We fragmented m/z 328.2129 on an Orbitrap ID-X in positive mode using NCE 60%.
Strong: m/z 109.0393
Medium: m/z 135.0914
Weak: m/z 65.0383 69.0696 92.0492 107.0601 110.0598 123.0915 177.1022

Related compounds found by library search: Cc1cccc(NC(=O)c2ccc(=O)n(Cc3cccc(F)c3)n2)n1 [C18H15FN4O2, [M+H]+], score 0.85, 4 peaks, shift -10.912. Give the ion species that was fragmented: [M+H]+. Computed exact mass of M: 327.2059. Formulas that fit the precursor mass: C14H30FNO6 (-0.3 ppm), C18H33NS2 (+0.6 ppm), C18H25N5O (-0.9 ppm); 9 CHNOPSFCl formulas within 5 ppm. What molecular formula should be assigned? C18H25N5O. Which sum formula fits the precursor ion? C18H26N5O+. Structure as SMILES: c1(CNC(=O)c2cnn(C3CCCC3)c2C)ncccc1N(C)C.
